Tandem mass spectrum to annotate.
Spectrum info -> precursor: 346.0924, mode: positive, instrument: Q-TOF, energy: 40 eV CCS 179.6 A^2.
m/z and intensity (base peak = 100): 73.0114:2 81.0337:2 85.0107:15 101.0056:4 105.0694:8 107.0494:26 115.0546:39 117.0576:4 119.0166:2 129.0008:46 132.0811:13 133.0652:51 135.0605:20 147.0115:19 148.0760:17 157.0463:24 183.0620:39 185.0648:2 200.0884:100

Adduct [M+H]+ -> M = 346.0924 - 1.0073 = 345.0851 Da
Elemental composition C15H17F2NO4S (+1.4 ppm, RDBE 7), picked from 84 formulas within 10 ppm.
Can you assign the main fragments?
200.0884 C10H12F2NO+, loss of C5H6O3S
183.0620 C10H9F2O+, loss of C5H9NO3S
133.0652 C9H9O+, loss of C6H9F2NO3S
129.0008 C5H5O2S+, loss of C10H13F2NO2
115.0546 C9H7+, loss of C6H11F2NO4S
Matched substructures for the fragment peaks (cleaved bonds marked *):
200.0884 *NC1CC1c1ccc(OC(F)F)cc1
183.0620 *C1CC1c1ccc(OC(F)F)cc1
133.0652 *Oc1ccc(C2CC2*)cc1
115.0546 *c1ccc(C2CC2*)cc1
Hence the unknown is O=C(NC1CC1c1ccc(OC(F)F)cc1)C1CCS(=O)(=O)C1, corresponding to C15H17F2NO4S.
